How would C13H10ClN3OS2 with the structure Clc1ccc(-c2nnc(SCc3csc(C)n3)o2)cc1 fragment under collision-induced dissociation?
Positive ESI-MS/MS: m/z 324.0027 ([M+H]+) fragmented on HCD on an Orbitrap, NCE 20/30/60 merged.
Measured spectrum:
112.0210=100.0
70.9946=63.1
130.0316=18.1
324.0024=14.7
44.9791=7.0
